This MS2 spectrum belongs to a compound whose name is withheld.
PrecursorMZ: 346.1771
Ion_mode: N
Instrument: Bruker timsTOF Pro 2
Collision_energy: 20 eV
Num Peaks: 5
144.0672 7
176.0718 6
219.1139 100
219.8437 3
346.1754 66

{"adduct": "[M-H]-", "neutral_mass": "347.1845", "fragments": "219.1139 C12H15N2O2-, 176.0718 C10H10NO2-", "formula": "C18H25N3O4", "smiles": "Cc1ccc(O)c(C(=O)N2CCN(C(=O)CN3CCOCC3)CC2)c1", "name": "1-[4-(2-hydroxy-5-methylbenzoyl)piperazin-1-yl]-2-(morpholin-4-yl)ethan-1-one"}
